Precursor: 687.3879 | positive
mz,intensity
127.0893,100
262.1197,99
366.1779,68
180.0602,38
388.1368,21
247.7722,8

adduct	[2M+H]+
formula	C19H25N3O3
groups	urea, benzene ring
smiles	Cc1cc(CN(C)C(=O)NCC2(c3ccccc3)CCOCC2)no1
instrument	Bruker timsTOF Pro 2
collision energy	60 eV
ccs	256.0
